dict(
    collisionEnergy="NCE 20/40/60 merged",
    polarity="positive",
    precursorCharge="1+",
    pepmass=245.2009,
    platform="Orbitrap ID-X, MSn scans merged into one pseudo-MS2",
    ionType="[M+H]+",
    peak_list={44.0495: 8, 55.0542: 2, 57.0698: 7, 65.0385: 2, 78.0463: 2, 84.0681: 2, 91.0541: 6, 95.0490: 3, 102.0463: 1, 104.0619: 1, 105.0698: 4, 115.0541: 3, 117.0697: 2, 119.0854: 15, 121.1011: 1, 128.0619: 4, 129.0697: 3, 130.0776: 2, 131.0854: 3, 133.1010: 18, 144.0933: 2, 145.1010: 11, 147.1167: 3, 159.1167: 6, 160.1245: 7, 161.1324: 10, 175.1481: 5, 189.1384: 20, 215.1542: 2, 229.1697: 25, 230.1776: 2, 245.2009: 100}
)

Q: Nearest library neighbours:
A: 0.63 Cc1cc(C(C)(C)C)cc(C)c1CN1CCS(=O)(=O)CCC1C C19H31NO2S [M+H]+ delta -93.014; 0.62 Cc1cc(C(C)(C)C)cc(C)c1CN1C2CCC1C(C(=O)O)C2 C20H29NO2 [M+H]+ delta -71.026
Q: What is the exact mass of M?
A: 244.1939
Q: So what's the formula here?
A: C16H24N2
Q: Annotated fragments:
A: 229.1697 C15H21N2+; 189.1384 C12H17N2+; 161.1324 C12H17+; 160.1245 C12H16+; 145.1010 C11H13+; 119.0854 C9H11+; 57.0698 C4H9+; 44.0495 C2H6N+
Q: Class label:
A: Benzenoids > Benzene and substituted derivatives > Phenylpropanes
Q: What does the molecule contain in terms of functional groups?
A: benzene ring
Q: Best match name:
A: xylometazoline
Q: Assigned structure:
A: c1(CC2=NCCN2)c(C)cc(C(C)(C)C)cc1C
